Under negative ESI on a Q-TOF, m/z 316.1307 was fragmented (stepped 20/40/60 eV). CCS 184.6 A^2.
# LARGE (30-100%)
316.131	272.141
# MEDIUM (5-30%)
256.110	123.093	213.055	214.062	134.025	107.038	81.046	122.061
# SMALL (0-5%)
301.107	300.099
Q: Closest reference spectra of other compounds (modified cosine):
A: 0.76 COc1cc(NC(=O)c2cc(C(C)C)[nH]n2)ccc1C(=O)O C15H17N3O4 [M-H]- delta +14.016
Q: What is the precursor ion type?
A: [M-H]-
Q: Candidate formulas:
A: C16H19N3O4 (+1.3 ppm), C9H16F5N7 (-2.4 ppm), C12H26F2NO2PS (-3.2 ppm), C14H16FN7O (-6.5 ppm), C16H20ClN5 (-8.7 ppm); 41 CHNOPSFCl formulas within 10 ppm
Q: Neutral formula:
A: C16H19N3O4
Q: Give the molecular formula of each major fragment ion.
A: 272.141 C15H18N3O2-; 256.110 C14H14N3O2-; 123.093 C7H11N2-
Q: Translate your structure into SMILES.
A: COc1cc(NC(=O)c2cn(C(C)C)nc2C)ccc1C(=O)O
